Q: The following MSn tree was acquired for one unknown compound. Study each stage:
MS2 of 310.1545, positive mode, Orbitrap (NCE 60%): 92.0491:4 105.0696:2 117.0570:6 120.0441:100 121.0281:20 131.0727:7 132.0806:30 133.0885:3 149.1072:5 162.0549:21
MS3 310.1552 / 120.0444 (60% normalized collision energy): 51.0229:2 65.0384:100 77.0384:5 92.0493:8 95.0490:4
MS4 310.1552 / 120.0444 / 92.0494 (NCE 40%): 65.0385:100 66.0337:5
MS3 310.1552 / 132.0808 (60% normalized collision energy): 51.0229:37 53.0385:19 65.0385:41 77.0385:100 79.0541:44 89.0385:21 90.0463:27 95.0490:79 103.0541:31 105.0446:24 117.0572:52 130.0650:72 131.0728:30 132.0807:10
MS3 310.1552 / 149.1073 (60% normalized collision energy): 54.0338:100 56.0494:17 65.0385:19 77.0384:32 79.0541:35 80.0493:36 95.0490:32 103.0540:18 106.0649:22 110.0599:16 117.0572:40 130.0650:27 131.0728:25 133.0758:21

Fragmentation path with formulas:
C18H20N3O2+, minus C11H14N2O gives C7H6NO+, minus CO gives C6H6N+
C18H20N3O2+, minus C9H10N2O2 gives C9H10N+
C18H20N3O2+, minus C9H7NO2 gives C9H13N2+
ADDUCT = [M+H]+
FORMULA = C18H19N3O2
SMILES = CC(=O)Nc1ccc(C(=O)NCc2ccc(C3CC3)nc2)cc1
